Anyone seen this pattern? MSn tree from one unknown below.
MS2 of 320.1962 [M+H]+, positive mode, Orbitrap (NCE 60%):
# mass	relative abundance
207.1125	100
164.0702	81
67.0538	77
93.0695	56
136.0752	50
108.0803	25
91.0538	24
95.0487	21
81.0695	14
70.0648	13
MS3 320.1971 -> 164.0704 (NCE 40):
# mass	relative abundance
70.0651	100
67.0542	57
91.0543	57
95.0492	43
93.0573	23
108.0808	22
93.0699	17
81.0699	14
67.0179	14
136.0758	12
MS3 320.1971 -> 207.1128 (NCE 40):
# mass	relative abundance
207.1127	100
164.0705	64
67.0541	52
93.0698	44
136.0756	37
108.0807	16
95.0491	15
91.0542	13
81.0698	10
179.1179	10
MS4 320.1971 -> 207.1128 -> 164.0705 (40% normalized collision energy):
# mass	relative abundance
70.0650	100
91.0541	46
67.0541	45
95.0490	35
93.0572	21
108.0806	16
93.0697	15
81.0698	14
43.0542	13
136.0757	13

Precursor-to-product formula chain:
C17H26N3O3+ -(C8H16N2O)-> C9H10NO2+
C17H26N3O3+ -(C6H11NO)-> C11H15N2O2+ -(C2H5N)-> C9H10NO2+
{"formula": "C17H25N3O3", "smiles": "CC(C)CC1C(=O)NCCN1C(=O)c1cc(C(C)C)[nH]c(=O)c1"}
